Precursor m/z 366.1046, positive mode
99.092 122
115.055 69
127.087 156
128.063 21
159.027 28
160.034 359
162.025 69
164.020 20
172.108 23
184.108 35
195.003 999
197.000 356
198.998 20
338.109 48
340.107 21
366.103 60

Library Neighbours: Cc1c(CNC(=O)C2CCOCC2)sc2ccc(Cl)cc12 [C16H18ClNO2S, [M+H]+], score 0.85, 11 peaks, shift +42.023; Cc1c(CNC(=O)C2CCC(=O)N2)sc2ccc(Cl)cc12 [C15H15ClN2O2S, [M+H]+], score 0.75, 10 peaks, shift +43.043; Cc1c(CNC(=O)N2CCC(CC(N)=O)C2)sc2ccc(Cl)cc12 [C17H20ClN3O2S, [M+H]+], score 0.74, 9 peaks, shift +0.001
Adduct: [M+H]+
Formula: C17H20ClN3O2S
Smiles: Cc1c(CNC(=O)CN2CCN(C)C(=O)C2)sc2ccc(Cl)cc12
Instrument: Bruker timsTOF Pro 2
Collision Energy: stepped 20/40/60 eV
Ccs: 195.7
